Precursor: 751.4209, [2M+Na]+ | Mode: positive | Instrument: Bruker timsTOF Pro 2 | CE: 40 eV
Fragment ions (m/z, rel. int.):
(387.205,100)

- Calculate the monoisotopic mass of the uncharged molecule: 364.2151
- Identify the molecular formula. C23H28N2O2
- Deduce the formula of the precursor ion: C46H56N4NaO4+
- MS2 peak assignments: 387.205 C23H28N2NaO2+
